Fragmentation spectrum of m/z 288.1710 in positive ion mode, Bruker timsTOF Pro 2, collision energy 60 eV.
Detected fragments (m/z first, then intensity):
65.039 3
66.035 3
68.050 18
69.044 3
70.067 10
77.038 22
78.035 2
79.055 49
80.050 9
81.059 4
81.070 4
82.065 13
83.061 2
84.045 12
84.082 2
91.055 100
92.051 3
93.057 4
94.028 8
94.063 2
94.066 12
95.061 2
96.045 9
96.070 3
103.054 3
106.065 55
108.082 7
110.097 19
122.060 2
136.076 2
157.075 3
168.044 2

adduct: [M+H]+
formula: C16H21N3O2
smiles: CC1CC1N1CC(NC(=O)C(N)c2ccccc2)CC1=O
